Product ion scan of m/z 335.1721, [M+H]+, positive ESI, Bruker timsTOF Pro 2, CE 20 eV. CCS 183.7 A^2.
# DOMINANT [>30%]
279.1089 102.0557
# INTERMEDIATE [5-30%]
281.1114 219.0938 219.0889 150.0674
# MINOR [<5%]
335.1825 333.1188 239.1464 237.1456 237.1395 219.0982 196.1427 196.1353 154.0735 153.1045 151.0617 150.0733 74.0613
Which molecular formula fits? C16H22N4O4
Propose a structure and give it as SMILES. COC(=O)CN(CC(=O)Nc1ccc2[nH]c(=O)[nH]c2c1)C(C)(C)C
